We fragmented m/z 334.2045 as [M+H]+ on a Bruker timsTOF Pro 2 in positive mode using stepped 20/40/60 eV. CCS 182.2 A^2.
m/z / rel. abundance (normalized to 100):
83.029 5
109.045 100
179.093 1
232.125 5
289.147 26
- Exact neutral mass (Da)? 333.1965
- Candidate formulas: C9H26ClF2N9 (+1.3 ppm), C17H24FN5O (+2.2 ppm), C20H23N5 (+5.6 ppm), C19H27NO4 (+9.6 ppm); 18 CHNOPSFCl formulas within 10 ppm
- So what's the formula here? C17H24FN5O
- Interpreted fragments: 289.147 C15H18FN4O+, 232.125 C13H15FN3+, 109.045 C7H6F+
- What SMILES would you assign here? CN(Cc1ccc(F)cc1)C(=O)NCC(c1cnn(C)c1)N(C)C
- Name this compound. 3-[2-(dimethylamino)-2-(1-methyl-1H-pyrazol-4-yl)ethyl]-1-[(4-fluorophenyl)methyl]-1-methylurea
